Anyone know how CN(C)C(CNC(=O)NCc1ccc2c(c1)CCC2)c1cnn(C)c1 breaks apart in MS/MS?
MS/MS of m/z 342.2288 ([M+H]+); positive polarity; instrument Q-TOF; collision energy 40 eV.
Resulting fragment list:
83.0603/10 "C4H7N2+"
91.0542/6 "C7H7+"
95.0602/7 "C5H7N2+"
97.0761/9 "C5H9N2+"
116.0622/3 "C9H8+"
124.0873/70 "C6H10N3+"
129.0706/2 "C10H9+"
131.0859/100 "C10H11+"
150.0669/5 "C7H8N3O+"
CCS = 187.8
